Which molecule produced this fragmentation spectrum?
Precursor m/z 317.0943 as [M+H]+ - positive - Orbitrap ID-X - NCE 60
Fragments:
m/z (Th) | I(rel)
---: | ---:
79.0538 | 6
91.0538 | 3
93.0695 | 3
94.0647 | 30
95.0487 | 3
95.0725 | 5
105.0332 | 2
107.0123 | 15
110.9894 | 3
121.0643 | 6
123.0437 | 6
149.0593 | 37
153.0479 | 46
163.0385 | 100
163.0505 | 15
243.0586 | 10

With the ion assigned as [M+H]+, the free molecule has mass 317.0943 - 1.0073 = 316.0870.
32 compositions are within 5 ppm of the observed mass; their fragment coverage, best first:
C10H17N6O2PS -0.3 ppm, 100%
C9H13FN8O2S +1.3 ppm, 100%
C16H16N2O3S -3.6 ppm, 100%
C11H17ClN6OS -0.9 ppm, 95%
Rather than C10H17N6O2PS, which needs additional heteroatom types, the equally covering C16H16N2O3S is selected (-3.6 ppm, RDBE 10).
Major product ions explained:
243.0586 C13H11N2OS+, loss of C3H6O2 (methyl acetate or propionic acid)
163.0385 C9H7O3+, loss of C7H10N2S
153.0479 C7H9N2S+, loss of C9H8O3
149.0593 C9H9O2+, loss of C7H8N2OS
123.0437 C7H7O2+, loss of C9H10N2OS
121.0643 C8H9O+, loss of C8H8N2O2S
107.0123 C6H3O2+, loss of C10H14N2OS
93.0695 C7H9+, loss of C9H8N2O3S
79.0538 C6H7+, loss of C10H10N2O3S
Explained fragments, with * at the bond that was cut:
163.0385 *C(=O)c1ccc2c(c1)OCCO2
153.0479 *CSc1nc(C)cc(C)n1
Formula C16H16N2O3S - structure Cc1cc(C)nc(SCC(=O)c2ccc3c(c2)OCCO3)n1.
